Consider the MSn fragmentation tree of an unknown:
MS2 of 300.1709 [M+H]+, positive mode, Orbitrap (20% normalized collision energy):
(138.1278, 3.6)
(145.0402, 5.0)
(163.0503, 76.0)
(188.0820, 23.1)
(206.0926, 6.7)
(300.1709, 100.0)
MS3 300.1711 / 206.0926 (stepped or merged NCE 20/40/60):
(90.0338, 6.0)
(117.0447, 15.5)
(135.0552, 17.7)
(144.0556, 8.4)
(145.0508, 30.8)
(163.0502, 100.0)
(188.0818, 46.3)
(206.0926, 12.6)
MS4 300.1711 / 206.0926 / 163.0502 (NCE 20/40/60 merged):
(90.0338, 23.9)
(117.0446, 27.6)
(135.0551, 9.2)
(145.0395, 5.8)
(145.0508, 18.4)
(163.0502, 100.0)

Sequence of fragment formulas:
C17H22N3O2+, minus C7H10 gives C10H12N3O2+, minus C2H5N gives C8H7N2O2+
FORMULA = C17H21N3O2
SMILES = O=C(c1cccc2[nH]cnc12)N1CCOCC2(CCCC2)C1
NAME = 10-(1H-1,3-benzodiazole-4-carbonyl)-7-oxa-10-azaspiro[4.6]undecane
